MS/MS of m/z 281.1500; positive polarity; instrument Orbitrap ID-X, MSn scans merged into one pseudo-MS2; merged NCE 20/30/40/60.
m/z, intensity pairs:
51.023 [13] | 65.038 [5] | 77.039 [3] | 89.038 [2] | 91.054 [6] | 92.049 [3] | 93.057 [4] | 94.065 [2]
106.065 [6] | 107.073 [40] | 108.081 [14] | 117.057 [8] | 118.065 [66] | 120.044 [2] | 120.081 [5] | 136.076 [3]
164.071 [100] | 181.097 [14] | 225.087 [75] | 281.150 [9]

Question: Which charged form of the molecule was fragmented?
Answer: [M+H]+
Question: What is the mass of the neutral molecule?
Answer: 280.1423
Question: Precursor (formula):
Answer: C14H21N2O4+
Question: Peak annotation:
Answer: 225.087 C10H13N2O4+, 181.097 C9H13N2O2+, 164.071 C9H10NO2+, 118.065 C8H8N+, 117.057 C8H7N+, 108.081 C7H10N+, 107.073 C7H9N+, 106.065 C7H8N+
Question: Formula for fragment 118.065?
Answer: C8H8N+
Question: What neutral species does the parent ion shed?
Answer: C4H8 (butene) to 225.087; C5H8O2 (a Boc group, as isobutene + CO2) to 181.097
Question: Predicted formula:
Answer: C14H20N2O4
Question: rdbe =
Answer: 6
Question: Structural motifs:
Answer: carboxylic acid; carbamate; pyridine
Question: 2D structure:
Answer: Cc1cc(CC(NC(=O)OC(C)(C)C)C(=O)O)ccn1
